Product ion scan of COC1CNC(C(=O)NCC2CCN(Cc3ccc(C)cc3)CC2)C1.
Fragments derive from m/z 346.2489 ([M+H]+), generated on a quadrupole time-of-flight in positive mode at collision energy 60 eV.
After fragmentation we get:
+++, 30-100%: [105.070 [C8H9+]]
++, 5-30%: [103.054 [C8H7+] / 79.054 [C6H7+] / 77.039 [C6H5+] / 68.050 [C4H6N+]]
+, 0-5%: [98.096 [C6H12N+] / 96.081 [C6H10N+]]
